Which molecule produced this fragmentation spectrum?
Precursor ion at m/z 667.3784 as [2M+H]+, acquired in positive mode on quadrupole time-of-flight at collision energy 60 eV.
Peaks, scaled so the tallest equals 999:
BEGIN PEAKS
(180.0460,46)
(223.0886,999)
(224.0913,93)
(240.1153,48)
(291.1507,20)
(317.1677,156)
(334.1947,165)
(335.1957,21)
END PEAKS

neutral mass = 333.1853
formula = C18H24FN3O2
rdbe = 8
groups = amide; secondary amine; benzene ring; piperazine; aryl fluoride
smiles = CC(=O)Nc1ccc(F)c(C(=O)N2CCNC3(CCCCC3)C2)c1
name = N-(3-{1,4-diazaspiro[5.5]undecane-4-carbonyl}-4-fluorophenyl)acetamide
